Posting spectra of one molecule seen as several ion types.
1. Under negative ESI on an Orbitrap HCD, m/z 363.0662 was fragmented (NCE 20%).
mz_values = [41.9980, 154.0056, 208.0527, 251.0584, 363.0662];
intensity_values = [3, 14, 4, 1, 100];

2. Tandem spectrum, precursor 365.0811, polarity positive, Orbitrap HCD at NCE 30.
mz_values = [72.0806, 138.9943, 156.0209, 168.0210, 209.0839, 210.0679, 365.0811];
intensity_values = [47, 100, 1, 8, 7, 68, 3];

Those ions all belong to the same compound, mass 364.0735 from 363.0662 as [M-H]-, 364.0738 from 365.0811 as [M+H]+.
{"formula": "C18H18Cl2N2O2", "fragments": "from the [M-H]- precursor, 208.0527 C11H11ClNO-, 41.9980 CNO-", "smiles": "O=C(NCCCCNC(=O)c1cccc(Cl)c1)c1cccc(Cl)c1"}
